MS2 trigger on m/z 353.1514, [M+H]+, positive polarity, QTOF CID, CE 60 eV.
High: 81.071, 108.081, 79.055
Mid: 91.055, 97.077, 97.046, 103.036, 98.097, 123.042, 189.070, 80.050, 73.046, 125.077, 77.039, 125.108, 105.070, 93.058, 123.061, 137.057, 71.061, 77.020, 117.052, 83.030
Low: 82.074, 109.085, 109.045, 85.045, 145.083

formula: C15H23F3N2O2S
smiles: N#CC1(CS(=O)(=O)NC2CCCCC2CC(F)(F)F)CCCC1
